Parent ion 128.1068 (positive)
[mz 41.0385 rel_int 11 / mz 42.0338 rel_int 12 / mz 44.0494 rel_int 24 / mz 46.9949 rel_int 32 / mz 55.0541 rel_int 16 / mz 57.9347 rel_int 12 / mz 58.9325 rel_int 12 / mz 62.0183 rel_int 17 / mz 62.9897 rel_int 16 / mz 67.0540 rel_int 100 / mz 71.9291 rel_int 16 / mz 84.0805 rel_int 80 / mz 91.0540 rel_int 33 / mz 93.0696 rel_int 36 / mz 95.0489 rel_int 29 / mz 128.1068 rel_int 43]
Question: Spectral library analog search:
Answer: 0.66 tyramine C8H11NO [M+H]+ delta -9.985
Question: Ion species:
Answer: [M+H]+
Question: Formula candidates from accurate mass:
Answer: C7H13NO (-1.5 ppm)
Question: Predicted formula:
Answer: C7H13NO
Question: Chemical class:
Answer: Alkaloids and derivatives > Tropane alkaloids
Question: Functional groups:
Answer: alcohol; secondary amine; piperidine; pyrrolidine
Question: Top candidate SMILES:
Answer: OC1CC2CCC(C1)N2
Question: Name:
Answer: Nortropine
Question: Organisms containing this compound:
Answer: Morus alba, Forsythia koreana
Question: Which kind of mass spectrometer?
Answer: Orbitrap ID-X
Question: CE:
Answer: NCE 60
